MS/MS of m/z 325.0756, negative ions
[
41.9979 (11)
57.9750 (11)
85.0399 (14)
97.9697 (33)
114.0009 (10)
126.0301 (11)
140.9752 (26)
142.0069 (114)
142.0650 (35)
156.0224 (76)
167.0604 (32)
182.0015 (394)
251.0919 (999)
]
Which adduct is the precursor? [M-H]-
So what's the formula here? C16H14N4O2S
Key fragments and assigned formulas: 182.0015 C6H4N3O2S-; 156.0224 C5H6N3OS-; 142.0069 C4H4N3OS-
Neutral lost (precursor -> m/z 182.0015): C10H9N
Which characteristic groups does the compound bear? amide, thioether, benzene ring
SMILES: Cc1n[nH]c(SCC(=O)Nc2ccc3ccccc3c2)nc1=O
MS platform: Orbitrap ID-X
CE: NCE 30%
